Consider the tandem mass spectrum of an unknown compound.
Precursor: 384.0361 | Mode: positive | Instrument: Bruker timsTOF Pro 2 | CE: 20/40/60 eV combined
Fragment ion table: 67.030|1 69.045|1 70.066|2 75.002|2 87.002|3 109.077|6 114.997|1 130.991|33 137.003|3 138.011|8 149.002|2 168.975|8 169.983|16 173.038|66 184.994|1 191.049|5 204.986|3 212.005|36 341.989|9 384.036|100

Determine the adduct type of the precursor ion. [M+H]+
Mass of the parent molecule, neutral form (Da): 383.0277
Write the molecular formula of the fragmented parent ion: C14H15ClN5O2S2+
Which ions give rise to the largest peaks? 341.989 C11H9ClN5O2S2+, 212.005 C8H7ClN3S+, 130.991 C3H3N2O2S+
Formula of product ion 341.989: C11H9ClN5O2S2+
Neutral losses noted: C3H6 (propene) to 341.989
Formula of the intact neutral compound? C14H14ClN5O2S2
Hydrogen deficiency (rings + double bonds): 10
List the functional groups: aniline nitrogen, sulfonamide, benzene ring, imidazole, aryl chloride
What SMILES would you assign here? CC(C)n1cnc(S(=O)(=O)Nc2nc(-c3ccccc3Cl)ns2)c1
